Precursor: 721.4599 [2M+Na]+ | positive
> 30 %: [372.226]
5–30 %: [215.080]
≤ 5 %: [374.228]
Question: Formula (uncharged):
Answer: C19H31N3O3
Question: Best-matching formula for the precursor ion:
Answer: C38H62N6NaO6+
Question: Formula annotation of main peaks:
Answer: 372.226 C19H31N3NaO3+, 215.080 C10H12N2NaO2+
Question: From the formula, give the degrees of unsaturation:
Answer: 6
Question: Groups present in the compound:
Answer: amide, pyrimidine
Question: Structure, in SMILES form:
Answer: Cc1nc(C(C)(C)C)[nH]c(=O)c1C(=O)NCCOC1CCCCC1C
Question: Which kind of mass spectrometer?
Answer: Bruker timsTOF Pro 2
Question: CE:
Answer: 60 eV
Question: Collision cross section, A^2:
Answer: 277.0
